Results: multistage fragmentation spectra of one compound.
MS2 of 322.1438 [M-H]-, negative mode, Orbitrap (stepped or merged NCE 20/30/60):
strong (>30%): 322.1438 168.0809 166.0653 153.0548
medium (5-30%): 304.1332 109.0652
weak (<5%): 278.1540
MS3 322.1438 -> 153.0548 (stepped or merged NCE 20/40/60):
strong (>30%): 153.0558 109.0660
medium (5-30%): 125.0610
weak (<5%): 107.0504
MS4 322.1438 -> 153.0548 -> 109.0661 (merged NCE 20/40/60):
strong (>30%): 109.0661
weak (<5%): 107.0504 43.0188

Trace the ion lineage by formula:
C20H20NO3- -(C12H11N)-> C8H9O3- -(CO2)-> C7H9O-
- What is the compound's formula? C20H21NO3
- Report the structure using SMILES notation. C1CCCC(C(=O)O)C1C(=O)Nc1ccccc1-c1ccccc1
